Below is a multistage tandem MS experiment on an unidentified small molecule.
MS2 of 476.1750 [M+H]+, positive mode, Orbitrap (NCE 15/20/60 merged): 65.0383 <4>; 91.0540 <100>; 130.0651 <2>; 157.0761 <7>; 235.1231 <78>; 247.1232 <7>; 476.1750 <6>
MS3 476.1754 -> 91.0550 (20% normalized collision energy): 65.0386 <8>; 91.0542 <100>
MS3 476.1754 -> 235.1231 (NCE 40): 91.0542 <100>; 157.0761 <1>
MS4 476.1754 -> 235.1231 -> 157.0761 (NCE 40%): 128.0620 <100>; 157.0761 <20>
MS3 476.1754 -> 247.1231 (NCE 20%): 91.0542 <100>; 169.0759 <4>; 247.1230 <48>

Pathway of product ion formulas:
C25H26N5O3S+ -(C18H19N5O3S)-> C7H7+
C25H26N5O3S+ -(C9H11N3O3S)-> C16H15N2+ -(C6H6)-> C10H9N2+
C25H26N5O3S+ -(C8H11N3O3S)-> C17H15N2+
Formula	C25H25N5O3S
Smiles	NS(=O)(=O)c1cccc(CNC(=O)NCc2cn(Cc3ccccc3)nc2-c2ccccc2)c1
